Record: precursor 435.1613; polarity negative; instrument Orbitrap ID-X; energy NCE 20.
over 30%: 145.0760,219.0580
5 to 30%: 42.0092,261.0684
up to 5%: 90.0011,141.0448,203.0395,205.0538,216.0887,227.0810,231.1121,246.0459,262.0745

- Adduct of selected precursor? [M-H]-
- So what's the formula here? C22H24N6O2S
- Structural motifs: amide, methoxy, thioether, benzene ring, indole
- Predicted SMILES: c1(SCC(=O)NCCc2c[nH]c3cc(OC)ccc23)nnnn1-c1ccccc1CC
- Identify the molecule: 2-[1-(2-ethylphenyl)tetrazol-5-yl]sulfanyl-N-[2-(6-methoxy-1H-indol-3-yl)ethyl]acetamide
